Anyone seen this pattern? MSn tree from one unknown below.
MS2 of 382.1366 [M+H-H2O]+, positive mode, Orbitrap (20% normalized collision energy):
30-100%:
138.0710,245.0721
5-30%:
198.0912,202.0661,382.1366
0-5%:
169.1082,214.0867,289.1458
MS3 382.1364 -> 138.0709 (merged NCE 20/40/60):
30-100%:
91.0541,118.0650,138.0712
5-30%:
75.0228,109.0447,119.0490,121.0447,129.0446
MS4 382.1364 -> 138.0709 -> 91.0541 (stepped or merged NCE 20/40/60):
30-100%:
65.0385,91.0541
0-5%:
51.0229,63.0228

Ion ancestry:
C21H18F2N3O2+ -(C13H9FN2O2)-> C8H9FN+ -(CH2FN)-> C7H7+
{"formula": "C21H19F2N3O3", "smiles": "O=C(NCc1ccc(Oc2cccnc2)c(F)c1)NCC(O)c1ccc(F)cc1"}
